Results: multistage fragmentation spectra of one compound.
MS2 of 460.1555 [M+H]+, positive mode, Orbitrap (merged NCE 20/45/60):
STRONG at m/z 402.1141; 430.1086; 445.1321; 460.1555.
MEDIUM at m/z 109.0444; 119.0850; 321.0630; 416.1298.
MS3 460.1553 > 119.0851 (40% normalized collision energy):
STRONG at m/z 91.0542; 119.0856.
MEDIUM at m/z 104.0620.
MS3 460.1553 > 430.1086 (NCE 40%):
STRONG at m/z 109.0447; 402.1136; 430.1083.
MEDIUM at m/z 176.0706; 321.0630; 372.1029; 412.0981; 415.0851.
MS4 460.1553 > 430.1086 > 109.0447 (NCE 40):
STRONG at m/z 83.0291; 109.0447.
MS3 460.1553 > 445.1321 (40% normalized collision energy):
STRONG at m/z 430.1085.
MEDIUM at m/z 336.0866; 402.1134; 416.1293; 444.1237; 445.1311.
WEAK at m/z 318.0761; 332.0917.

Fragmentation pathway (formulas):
C27H23FNO5+ -(C2H6)-> C25H17FNO5+ -(C18H11NO5)-> C7H6F+
C27H23FNO5+ -(CH3)-> C26H20FNO5+
formula	C27H22FNO5
smiles	COc1ccc2c(Cc3ccccc3F)c3n(c(=O)c2c1OC)CCc1cc2c(cc1-3)OCO2
name	KRN5
